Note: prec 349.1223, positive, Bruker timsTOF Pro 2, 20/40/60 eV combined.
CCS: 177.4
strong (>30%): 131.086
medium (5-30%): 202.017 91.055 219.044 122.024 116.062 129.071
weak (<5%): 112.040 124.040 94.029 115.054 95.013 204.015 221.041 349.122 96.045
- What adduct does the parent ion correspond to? [M+H]+
- Empirical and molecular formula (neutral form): C17H20N2O4S
- Please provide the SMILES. CS(=O)(=O)NCc1ccc(C(=O)NC2CCCc3ccccc32)o1
